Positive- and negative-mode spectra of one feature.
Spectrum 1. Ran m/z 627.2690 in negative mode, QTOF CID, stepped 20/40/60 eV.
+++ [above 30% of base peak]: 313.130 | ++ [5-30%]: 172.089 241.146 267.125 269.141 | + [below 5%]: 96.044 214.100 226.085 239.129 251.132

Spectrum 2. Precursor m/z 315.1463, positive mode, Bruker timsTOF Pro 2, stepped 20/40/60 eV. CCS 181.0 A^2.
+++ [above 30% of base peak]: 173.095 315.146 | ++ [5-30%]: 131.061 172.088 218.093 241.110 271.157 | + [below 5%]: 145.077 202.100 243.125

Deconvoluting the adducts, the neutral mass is 314.1381 from 627.2690 as [2M-H]-; 314.1390 from 315.1463 as [M+H]+.
Question: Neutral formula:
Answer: C16H18N4O3
Question: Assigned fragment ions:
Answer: from the [2M-H]- precursor, 313.130 C16H17N4O3-; 269.141 C15H17N4O-; 267.125 C15H15N4O-; 241.146 C14H17N4-; 172.089 C10H10N3-
Question: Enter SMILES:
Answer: Cc1nc(C)n(-c2ccc(C(=O)N(CC(=O)O)C3CC3)cc2)n1
